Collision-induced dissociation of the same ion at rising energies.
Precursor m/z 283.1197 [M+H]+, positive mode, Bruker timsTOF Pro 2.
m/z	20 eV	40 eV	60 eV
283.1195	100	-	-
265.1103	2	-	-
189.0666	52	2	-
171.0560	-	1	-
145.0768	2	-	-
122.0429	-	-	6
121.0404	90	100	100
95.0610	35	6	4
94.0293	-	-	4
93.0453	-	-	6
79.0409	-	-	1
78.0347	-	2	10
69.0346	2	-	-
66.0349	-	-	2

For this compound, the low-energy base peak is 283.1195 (C15H15N4O2+) and the high-energy base peak is 121.0404 (C6H5N2O+).
FRAGMENTS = 189.0666 C10H9N2O2+, 121.0404 C6H5N2O+, 95.0610 C5H7N2+
FORMULA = C15H14N4O2
NAME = N'1,N1-bis(pyridin-3-yl)cyclopropane-1,1-dicarboxamide
SMILES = N(C(=O)C1(C(=O)Nc2cccnc2)CC1)c1cccnc1
